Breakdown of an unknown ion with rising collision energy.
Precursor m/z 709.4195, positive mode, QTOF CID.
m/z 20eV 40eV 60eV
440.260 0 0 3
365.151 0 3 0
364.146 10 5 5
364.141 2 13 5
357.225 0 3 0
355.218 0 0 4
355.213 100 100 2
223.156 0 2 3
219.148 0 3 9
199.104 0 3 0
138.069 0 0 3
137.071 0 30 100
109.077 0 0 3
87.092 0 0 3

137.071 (C7H9N2O+) becomes the base peak at high energy, while 355.213 (C20H27N4O2+) holds that role at low energy.
Q: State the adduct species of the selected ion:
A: [2M+H]+
Q: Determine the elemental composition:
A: C20H26N4O2
Q: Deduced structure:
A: CC(C)c1[nH]ncc1C(=O)NC1CCN(C(=O)CCc2ccccc2)C1
